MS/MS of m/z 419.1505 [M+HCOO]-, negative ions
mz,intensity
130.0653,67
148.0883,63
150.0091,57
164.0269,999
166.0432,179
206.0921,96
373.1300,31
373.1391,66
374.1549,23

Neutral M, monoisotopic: 374.1510. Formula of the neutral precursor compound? C19H23ClN4O2. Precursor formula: C20H24ClN4O4-. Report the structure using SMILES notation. Cn1nccc1C1CC(NC(=O)N2CCc3cccc(Cl)c3C2)CCO1. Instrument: Bruker timsTOF Pro 2. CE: 40 eV. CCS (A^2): 214.5.
